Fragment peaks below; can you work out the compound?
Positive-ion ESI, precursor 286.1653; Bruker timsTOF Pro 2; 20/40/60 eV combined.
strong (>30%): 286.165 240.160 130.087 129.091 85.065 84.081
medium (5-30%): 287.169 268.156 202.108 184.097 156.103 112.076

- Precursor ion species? [M+H]+
- Based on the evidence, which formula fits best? C14H23NO5
- SMILES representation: CC(OCC1CCCO1)C(=O)N1CCCC1(C)C(=O)O
